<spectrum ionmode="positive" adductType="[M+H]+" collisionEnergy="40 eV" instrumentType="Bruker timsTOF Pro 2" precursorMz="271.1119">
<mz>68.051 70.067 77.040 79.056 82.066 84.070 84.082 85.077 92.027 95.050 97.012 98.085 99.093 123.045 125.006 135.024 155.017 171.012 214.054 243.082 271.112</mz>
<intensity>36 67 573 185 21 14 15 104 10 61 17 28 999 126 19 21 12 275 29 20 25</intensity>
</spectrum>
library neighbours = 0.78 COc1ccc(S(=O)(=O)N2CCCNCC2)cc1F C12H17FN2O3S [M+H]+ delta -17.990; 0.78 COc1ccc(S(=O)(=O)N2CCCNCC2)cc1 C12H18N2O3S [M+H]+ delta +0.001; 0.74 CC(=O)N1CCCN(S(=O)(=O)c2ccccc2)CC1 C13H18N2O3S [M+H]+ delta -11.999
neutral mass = 270.1038
formula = C12H18N2O3S
fragments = 171.012 C7H7O3S+, 99.093 C5H11N2+, 95.050 C6H7O+, 85.077 C4H9N2+, 79.056 C6H7+, 77.040 C6H5+, 68.051 C4H6N+
diagnostic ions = 77.040 = phenyl
rdbe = 5
smiles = COc1ccccc1S(=O)(=O)N1CCCNCC1
name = 1-(2-methoxybenzenesulfonyl)-1,4-diazepane
